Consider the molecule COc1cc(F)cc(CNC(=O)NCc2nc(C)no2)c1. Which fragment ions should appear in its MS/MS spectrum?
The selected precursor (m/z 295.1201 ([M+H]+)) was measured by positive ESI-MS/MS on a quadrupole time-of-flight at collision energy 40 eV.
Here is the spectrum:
strong (>30%): 85.039 [C3H5N2O+] 109.045 [C7H6F+] 139.057 [C8H8FO+] 190.030
medium (5-30%): 96.037 [C6H5F+] 112.991 124.031 124.034 [C7H5FO+] 140.043 145.041
